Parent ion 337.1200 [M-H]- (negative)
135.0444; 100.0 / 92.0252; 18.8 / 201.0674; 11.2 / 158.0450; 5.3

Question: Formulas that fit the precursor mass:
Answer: C12H18N8O2S (-0.2 ppm), C19H18N2O4 (+1.8 ppm), C17H15FN6O (-5.5 ppm), C19H18F4O (-6.2 ppm), C17H17F3N2O2 (+9.1 ppm); 68 CHNOPSFCl formulas within 10 ppm
Question: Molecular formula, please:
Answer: C19H18N2O4
Question: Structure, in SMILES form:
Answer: C1(=O)CCc2cc(NC(=O)c3cccc4c3OCCO4)ccc2N1C
Question: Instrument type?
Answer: Bruker timsTOF Pro 2
Question: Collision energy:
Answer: 40 eV
Question: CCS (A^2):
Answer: 190.9
